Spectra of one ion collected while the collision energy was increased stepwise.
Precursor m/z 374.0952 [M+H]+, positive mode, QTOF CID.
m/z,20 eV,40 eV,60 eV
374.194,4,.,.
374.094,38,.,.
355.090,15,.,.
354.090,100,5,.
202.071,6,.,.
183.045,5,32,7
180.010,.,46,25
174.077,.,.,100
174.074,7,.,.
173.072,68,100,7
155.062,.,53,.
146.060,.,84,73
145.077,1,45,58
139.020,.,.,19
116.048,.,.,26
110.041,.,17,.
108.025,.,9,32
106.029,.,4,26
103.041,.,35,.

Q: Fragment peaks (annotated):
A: 354.090 C18H13FN3O4+; 116.048 C8H6N+; 103.041 C7H5N+
Q: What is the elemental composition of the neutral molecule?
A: C18H13F2N3O4
Q: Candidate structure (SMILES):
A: Cn1nc(CC(=O)Nc2ccc3c(c2)OC(F)(F)O3)c2ccccc2c1=O
